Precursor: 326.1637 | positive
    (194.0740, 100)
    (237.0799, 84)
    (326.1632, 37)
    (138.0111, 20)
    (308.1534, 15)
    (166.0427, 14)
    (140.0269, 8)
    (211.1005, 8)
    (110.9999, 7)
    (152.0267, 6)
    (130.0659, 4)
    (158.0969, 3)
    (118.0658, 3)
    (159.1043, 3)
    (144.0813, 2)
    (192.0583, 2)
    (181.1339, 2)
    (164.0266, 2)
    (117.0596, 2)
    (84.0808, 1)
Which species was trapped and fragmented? [M+H]+. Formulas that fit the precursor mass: C16H24ClN3O2 (+2.2 ppm), C12H17F2N9 (-3.3 ppm), C14H20FN5O3 (+4.3 ppm); 31 CHNOPSFCl formulas within 10 ppm. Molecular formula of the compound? C16H24ClN3O2. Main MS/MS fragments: 308.1534 C16H23ClN3O+; 237.0799 C12H14ClN2O+; 194.0740 C11H13ClN+; 166.0427 C9H9ClN+; 138.0111 C7H5ClN+. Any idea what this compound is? 1-[1-(2-chlorophenyl)piperidin-3-yl]-3-(2-hydroxy-2-methylpropyl)urea. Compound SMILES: CC(C)(O)CNC(=O)NC1CCCN(c2ccccc2Cl)C1. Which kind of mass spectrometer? Bruker timsTOF Pro 2. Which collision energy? stepped 20/40/60 eV. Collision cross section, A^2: 176.0.
